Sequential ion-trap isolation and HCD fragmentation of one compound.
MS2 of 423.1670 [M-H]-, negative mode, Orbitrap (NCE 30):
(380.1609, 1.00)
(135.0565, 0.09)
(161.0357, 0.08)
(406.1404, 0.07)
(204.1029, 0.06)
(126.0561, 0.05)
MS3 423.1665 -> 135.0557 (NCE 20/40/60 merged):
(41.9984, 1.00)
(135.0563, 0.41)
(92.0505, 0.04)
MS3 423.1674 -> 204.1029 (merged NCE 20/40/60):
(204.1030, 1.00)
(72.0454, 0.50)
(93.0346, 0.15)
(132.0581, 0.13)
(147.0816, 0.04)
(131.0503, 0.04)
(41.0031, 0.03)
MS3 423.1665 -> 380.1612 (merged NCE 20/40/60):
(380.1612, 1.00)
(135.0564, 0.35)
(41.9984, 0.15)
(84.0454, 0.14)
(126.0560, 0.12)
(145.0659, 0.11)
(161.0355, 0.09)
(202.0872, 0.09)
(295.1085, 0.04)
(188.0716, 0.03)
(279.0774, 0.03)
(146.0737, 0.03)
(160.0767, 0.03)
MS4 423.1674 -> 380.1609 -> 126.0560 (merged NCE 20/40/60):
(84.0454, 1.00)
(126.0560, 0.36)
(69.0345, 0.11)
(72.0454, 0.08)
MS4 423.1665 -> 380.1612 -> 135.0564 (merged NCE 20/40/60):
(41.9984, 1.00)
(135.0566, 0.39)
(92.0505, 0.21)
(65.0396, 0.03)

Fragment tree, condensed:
C22H23N4O5- -(C15H16N2O4)-> C7H7N2O-
C22H23N4O5- -(C10H9N3O3)-> C12H14NO2-
C22H23N4O5- -(CHNO)-> C21H22N3O4- -(C15H14N2O2)-> C6H8NO2-
C22H23N4O5- -(CHNO)-> C21H22N3O4- -(C14H15NO3)-> C7H7N2O-
Q: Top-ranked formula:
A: C22H24N4O5
Q: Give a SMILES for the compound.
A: c1cc(C2C(C(=O)Nc3cccc(C(=O)NC(N)=O)c3)CCC(=O)N2C)ccc1OC
